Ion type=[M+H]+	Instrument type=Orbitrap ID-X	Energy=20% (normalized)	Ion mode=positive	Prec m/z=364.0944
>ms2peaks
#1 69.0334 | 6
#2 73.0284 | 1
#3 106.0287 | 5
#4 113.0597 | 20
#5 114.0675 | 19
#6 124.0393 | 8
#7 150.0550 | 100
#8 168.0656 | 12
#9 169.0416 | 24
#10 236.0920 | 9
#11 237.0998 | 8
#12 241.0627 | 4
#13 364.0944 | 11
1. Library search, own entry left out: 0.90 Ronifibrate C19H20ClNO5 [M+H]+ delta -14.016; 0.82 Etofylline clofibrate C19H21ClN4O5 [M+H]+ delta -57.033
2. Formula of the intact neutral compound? C18H18ClNO5
3. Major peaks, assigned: 169.0416 C9H10ClO+; 168.0656 C8H10NO3+; 150.0550 C8H8NO2+; 114.0675 C6H10O2+; 113.0597 C6H9O2+
4. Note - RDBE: 10
5. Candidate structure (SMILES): CC(C)(Oc1ccc(Cl)cc1)C(=O)OCCOC(=O)c1cccnc1
6. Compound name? Etofibrate
